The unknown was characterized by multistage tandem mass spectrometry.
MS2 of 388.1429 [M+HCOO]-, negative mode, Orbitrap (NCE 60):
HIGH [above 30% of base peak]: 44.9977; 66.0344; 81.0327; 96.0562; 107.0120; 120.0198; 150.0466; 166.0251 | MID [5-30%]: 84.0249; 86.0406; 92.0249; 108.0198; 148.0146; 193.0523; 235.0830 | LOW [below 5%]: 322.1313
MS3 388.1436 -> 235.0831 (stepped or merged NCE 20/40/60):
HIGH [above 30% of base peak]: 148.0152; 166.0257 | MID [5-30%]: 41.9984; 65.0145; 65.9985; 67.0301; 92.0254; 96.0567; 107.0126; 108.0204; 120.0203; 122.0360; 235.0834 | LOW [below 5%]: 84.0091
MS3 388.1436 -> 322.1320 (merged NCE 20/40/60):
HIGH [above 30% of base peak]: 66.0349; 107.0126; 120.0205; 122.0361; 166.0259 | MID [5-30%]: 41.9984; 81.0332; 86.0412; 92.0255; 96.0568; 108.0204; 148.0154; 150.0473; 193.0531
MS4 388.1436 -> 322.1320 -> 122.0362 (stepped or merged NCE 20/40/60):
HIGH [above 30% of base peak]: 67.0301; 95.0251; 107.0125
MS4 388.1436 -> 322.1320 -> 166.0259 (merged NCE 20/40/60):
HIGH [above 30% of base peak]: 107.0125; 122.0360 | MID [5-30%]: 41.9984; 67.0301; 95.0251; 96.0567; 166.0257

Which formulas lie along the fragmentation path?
C15H20F2N5O5- -(C5H9F2NO2)-> C10H11N4O3-
C15H20F2N5O5- -(CH3FO2)-> C14H17FN5O3- -(C9H13FN2O2)-> C5H4N3O-
1. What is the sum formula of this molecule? C14H19F2N5O3
2. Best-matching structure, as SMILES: FC1(F)CCN(C(=O)Nc2cnn(CC(=O)N3CCOCC3)c2)C1
